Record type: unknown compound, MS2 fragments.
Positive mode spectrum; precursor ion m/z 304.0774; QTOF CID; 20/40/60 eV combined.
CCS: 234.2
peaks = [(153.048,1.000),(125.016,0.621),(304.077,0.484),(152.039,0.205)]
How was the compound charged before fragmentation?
[M+H]+
exact_mass_neutral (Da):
303.0696
Any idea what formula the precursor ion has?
C13H19ClNO3S+
Assigned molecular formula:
C13H18ClNO3S
Structural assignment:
CC(Cc1ccc(Cl)cc1)NC1CS(=O)(=O)CC1O
